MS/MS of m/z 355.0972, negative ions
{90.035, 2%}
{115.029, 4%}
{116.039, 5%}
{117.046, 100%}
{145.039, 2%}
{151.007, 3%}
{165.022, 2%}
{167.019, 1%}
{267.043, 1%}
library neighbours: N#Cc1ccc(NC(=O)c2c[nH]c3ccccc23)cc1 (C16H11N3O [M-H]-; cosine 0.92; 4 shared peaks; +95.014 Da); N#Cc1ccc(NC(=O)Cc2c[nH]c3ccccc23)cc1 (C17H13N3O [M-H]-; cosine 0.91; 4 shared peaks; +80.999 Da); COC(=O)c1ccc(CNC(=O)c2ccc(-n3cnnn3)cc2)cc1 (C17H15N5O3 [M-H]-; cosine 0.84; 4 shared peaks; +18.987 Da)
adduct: [M-H]-
formula: C18H17ClN4O2
smiles: O=C(Nc1cccc(Cl)c1N1CCOCC1)c1cccc2cn[nH]c12
instrument: Bruker timsTOF Pro 2
collision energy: 60 eV
ccs: 177.2
